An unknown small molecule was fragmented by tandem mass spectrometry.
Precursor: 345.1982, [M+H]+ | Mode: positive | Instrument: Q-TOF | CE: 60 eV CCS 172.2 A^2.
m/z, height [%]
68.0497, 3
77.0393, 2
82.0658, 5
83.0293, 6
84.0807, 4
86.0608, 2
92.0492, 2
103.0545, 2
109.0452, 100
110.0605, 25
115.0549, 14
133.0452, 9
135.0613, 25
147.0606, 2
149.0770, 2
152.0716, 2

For [M+H]+ the neutral molecule weighs 345.1982 - 1.0073 = 344.1909.
Formula: C20H25FN2O2, +2.7 ppm, RDBE 9 (one of 40 candidates at 10 ppm).
Here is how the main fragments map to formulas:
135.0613 C9H8F+, loss of C11H18N2O2
133.0452 C9H6F+, loss of C11H20N2O2
110.0605 C6H8NO+, loss of C14H18FNO
109.0452 C7H6F+, loss of C13H20N2O2; fluorobenzyl
82.0658 C5H8N+, loss of C15H18FNO2
Cleaved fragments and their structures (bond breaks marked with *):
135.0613 *CC(*)Cc1ccc(F)cc1
133.0452 *CC(*)Cc1ccc(F)cc1
110.0605 *Cc1c(C)noc1C
109.0452 *Cc1ccc(F)cc1
Candidate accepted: Cc1noc(C)c1CCC(=O)N1CCCCC1Cc1ccc(F)cc1, C20H25FN2O2.
